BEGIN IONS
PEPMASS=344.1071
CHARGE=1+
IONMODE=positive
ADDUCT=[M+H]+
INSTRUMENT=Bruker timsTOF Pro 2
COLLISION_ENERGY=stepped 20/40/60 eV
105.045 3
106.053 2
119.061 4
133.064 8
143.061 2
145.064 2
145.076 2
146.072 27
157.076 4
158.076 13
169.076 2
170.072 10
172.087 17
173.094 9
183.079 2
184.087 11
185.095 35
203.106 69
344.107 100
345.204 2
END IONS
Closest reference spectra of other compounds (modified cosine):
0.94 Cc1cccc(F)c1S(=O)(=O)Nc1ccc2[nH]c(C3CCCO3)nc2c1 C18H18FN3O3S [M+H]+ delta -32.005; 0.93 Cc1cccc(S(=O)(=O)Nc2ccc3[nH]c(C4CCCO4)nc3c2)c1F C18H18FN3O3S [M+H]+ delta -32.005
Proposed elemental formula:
C17H17N3O3S
Main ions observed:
184.087 C11H10N3+, 172.087 C10H10N3+, 170.072 C10H8N3+, 157.076 C10H9N2+, 146.072 C8H8N3+, 119.061 C7H7N2+
What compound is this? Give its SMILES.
O=S(=O)(Nc1ccc2[nH]c(C3CCCO3)nc2c1)c1ccccc1
